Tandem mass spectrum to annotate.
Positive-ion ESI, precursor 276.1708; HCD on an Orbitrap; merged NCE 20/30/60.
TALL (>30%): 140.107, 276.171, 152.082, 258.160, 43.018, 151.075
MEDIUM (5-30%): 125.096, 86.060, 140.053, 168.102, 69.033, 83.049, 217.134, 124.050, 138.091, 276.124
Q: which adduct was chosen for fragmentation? [M+H]+
Mass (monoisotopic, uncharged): 275.1634
m/z 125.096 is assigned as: C8H13O+
Empirical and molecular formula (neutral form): C15H21N3O2
RDBE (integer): 7
Moieties: amide; furan; pyrazole
Structure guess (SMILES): c1(C)oc(C(C)C)cc1C(=O)Nc1n[nH]c(CC)c1C
